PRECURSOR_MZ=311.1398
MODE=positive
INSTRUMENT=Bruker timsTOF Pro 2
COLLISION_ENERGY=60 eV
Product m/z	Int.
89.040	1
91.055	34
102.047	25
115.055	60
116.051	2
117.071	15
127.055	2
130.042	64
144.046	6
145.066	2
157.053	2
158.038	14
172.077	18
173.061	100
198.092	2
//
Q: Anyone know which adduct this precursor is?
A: [M+H]+
Q: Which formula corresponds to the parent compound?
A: C18H18N2O3
Q: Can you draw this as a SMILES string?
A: CCc1ccc2occ(C(=O)NCc3cnc(C4CC4)o3)c2c1
Q: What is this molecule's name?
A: N-[(2-cyclopropyl-1,3-oxazol-5-yl)methyl]-5-ethyl-1-benzofuran-3-carboxamide
